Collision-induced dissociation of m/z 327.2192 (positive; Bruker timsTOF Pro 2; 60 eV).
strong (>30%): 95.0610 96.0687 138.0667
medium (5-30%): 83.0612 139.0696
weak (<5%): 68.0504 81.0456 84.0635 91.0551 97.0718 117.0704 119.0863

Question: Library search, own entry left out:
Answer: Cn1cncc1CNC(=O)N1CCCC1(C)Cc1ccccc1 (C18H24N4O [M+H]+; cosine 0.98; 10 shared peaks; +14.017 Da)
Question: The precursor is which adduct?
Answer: [M+H]+
Question: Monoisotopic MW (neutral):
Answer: 326.2107
Question: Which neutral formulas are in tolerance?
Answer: C19H26N4O (+3.9 ppm), C15H31FO6 (+4.5 ppm), C14H32FN2O3P (-4.7 ppm), C14H26F4N4 (+7.9 ppm); 19 CHNOPSFCl formulas within 10 ppm
Question: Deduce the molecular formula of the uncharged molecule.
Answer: C19H26N4O
Question: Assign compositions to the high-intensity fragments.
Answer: 138.0667 C6H8N3O+, 119.0863 C9H11+, 96.0687 C5H8N2+, 95.0610 C5H7N2+, 83.0612 C4H7N2+
Question: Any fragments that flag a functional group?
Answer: 91.0551 = benzyl/tropylium
Question: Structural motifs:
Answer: urea, benzene ring, piperidine, imidazole
Question: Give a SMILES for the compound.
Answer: CCc1ccc(C2CCCN(C(=O)NCc3cncn3C)C2)cc1
